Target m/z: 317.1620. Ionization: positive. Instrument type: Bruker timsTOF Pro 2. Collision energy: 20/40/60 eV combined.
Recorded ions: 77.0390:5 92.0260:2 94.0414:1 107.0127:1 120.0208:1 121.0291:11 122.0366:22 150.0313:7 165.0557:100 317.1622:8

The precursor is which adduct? [M+H]+. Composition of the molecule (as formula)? C16H20N4O3. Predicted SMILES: COc1cccc(C(=O)N2CCCCC2c2nc[nH]n2)c1OC.
